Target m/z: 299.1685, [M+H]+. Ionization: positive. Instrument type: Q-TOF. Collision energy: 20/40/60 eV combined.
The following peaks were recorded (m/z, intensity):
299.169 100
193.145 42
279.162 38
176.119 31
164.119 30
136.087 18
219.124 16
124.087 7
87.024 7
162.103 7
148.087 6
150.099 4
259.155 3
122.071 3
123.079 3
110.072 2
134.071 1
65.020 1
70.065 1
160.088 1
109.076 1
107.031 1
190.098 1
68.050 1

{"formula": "C14H20F2N4O", "smiles": "CC(F)(F)CC(=O)N1CCCC(c2nnc3n2CCC3)C1", "name": "3,3-difluoro-1-(3-{5H,6H,7H-pyrrolo[2,1-c][1,2,4]triazol-3-yl}piperidin-1-yl)butan-1-one"}
